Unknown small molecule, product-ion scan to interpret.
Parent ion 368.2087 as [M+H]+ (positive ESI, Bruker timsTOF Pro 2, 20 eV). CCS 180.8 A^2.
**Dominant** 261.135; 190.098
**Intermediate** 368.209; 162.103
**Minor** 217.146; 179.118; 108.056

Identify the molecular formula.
C20H25N5O2
Which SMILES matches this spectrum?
Cc1ccc(NC(=O)CN(C)C(=O)C2CCN(c3cnccn3)CC2)cc1
